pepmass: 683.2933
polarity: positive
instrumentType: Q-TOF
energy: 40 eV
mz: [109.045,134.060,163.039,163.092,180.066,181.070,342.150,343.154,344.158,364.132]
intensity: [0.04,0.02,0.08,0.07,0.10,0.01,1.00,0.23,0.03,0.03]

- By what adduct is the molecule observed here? [2M+H]+
- Elemental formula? C20H20FNO3
- Structural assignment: O=C(O)Cc1cccc(C(=O)NCC2(c3ccc(F)cc3)CCC2)c1
- State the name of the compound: 2-[3-({[1-(4-fluorophenyl)cyclobutyl]methyl}carbamoyl)phenyl]acetic acid
